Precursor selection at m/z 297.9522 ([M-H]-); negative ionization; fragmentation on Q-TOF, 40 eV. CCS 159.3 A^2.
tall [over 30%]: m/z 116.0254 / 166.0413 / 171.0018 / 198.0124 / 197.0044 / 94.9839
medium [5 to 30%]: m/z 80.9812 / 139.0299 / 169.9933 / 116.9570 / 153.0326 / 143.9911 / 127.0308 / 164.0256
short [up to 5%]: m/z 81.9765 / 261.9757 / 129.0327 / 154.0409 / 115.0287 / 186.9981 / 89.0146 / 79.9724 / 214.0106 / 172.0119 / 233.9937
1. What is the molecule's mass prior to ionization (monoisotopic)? 298.9590
2. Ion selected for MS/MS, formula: C10H5ClN3O2S2-
3. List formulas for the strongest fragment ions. 116.9570 C4H2ClS-; 116.0254 C6H2N3-; 80.9812 C4HS-
4. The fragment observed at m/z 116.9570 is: C4H2ClS-
5. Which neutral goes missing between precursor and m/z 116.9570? C6H3N3O2S
6. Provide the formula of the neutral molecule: C10H6ClN3O2S2
7. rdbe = 9
8. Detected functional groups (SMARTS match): aniline nitrogen, nitrile, sulfonamide, pyridine, thiophene, aryl chloride
9. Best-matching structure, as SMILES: N#Cc1cccnc1NS(=O)(=O)c1ccc(Cl)s1
